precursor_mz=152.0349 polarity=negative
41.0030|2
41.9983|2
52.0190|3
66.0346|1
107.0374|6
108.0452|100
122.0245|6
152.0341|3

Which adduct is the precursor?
[M-H]-
So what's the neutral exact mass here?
153.0426
State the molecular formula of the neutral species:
C7H7NO3
Precursor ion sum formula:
C7H6NO3-
Fragment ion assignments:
108.0452 C6H6NO-, 107.0374 C6H5NO-
Anything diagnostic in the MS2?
41.9983 = cyanate
Anyone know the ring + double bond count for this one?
5
Structure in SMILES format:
O=C(O)Cc1ccc(=O)[nH]c1
Which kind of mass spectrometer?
Orbitrap ID-X, MSn scans merged into one pseudo-MS2
CE:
NCE 15/20/40/60 merged
